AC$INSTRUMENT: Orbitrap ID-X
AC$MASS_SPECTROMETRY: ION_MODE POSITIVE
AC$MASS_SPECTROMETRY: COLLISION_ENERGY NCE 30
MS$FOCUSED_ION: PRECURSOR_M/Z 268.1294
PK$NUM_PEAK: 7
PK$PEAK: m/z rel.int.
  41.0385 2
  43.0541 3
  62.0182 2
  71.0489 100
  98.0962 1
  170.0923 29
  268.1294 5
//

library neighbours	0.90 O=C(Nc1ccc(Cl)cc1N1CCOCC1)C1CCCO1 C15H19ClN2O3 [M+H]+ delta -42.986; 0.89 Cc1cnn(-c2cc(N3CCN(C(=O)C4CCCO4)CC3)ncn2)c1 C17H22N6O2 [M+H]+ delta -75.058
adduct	[M+H]+
candidate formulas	C12H17N3O4 (+0.8 ppm), C9H18FN3O5 (-3.5 ppm), C7H18ClN7O2 (+4.0 ppm); 6 CHNOPSFCl formulas within 5 ppm
formula	C12H17N3O4
fragments	170.0923 C7H12N3O2+, 71.0489 C4H7O+
groups	amide; piperidine
smiles	O=C(C1CCCO1)N1CCC(c2n[nH]c(=O)o2)CC1
